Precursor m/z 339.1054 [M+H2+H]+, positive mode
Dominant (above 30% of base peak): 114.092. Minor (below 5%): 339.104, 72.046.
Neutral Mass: 336.0837
Formula: C16H21BrN2O
Groups: amide; secondary amine; benzene ring; pyrrolidine; aryl bromide
Smiles: CNCC1CCN(C(=O)C2CC2c2ccc(Br)cc2)C1
Instrument: Bruker timsTOF Pro 2
Collision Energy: 20 eV
Ccs: 182.4
